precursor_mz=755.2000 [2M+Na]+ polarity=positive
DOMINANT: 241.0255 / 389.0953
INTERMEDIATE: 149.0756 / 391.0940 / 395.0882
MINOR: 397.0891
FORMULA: C17H19FN2O4S
FRAGMENTS: 149.0756 C10H10F+
RDBE: 9
SMILES: COC(=O)c1cc(S(=O)(=O)NC2(c3ccc(F)cc3)CCC2)cn1C
INSTRUMENT: Bruker timsTOF Pro 2
COLLISION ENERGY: 40 eV
CCS: 263.8
